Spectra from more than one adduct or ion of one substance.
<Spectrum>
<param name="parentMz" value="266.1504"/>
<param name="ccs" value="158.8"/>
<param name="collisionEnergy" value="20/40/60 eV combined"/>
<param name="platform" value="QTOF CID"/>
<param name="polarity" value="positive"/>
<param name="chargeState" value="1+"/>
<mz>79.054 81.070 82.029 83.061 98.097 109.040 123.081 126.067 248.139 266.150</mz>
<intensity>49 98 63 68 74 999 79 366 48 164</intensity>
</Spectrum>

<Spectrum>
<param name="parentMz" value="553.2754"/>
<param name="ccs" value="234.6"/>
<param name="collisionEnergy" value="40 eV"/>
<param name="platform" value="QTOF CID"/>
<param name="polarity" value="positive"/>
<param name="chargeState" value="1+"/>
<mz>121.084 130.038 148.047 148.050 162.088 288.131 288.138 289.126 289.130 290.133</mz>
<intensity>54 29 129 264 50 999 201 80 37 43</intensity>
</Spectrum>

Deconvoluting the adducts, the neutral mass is 265.1431 from 266.1504 as [M+H]+; 265.1431 from 553.2754 as [2M+Na]+.
1. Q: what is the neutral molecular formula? C13H19N3O3
2. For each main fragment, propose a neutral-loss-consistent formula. from the [2M+Na]+ precursor, 288.131 C13H19N3NaO3+; 162.088 C8H13NNaO+; 148.050 C7H6N3O+
3. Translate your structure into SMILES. Cn1cc(C(=O)NC2(CC(=O)O)CCCCC2)cn1
4. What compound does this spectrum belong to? 2-[1-(1-methyl-1H-pyrazole-4-amido)cyclohexyl]acetic acid
